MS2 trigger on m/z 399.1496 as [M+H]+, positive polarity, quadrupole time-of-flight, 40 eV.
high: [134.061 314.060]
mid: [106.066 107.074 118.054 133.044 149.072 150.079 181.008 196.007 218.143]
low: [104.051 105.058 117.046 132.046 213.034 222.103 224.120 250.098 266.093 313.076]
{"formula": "C20H22N4O3S", "smiles": "Cc1cc(C(=O)NC2CCCC2)ccc1NS(=O)(=O)c1c[nH]c2ncccc12"}
